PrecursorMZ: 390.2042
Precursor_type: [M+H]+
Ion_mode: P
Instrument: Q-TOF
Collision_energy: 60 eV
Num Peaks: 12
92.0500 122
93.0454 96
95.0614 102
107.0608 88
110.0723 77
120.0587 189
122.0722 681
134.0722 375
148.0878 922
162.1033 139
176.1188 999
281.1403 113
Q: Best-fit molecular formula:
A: C21H23N7O
Q: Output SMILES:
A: Cc1ccc(N2CCCC(Nc3ccc(C(=O)Nc4ccccc4)nn3)C2)nn1
